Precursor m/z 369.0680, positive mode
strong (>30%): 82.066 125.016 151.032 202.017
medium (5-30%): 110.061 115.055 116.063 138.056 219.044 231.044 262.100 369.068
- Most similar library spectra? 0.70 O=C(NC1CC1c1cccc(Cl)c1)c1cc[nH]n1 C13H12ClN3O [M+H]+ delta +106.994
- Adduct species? [M+H]+
- Formulas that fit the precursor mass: C15H15ClFN4O2P (+0.6 ppm), C16H17ClN2O4S (+2.6 ppm), C19H10F6O (-7.8 ppm), C12H13FN8OS2 (-8.3 ppm); 172 CHNOPSFCl formulas within 10 ppm
- Which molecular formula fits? C16H17ClN2O4S
- Give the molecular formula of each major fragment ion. 202.017 C7H8NO4S+, 151.032 C9H8Cl+, 138.056 C7H8NO2+, 116.063 C9H8+, 115.055 C9H7+, 110.061 C6H8NO+
- Functional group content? amide, sulfonamide, benzene ring, furan, aryl chloride
- What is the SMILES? CN(C)S(=O)(=O)c1ccc(C(=O)NC2CC2c2ccc(Cl)cc2)o1
- Structure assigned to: N-[(1R,2S)-2-(4-chlorophenyl)cyclopropyl]-5-(dimethylsulfamoyl)furan-2-carboxamide
- Which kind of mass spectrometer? Bruker timsTOF Pro 2
- Energy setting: stepped 20/40/60 eV
- Collision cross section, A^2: 193.7
